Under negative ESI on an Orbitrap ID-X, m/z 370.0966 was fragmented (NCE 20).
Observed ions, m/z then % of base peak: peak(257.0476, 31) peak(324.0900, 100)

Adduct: [M+HCOO]-
Neutral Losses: CH2O2 (formic acid from the adduct) to 324.0900
Formula: C18H16ClN3O
Smiles: c1ccn(C(Cc2ccccc2)C(=O)Nc2ccc(Cl)nc2)c1
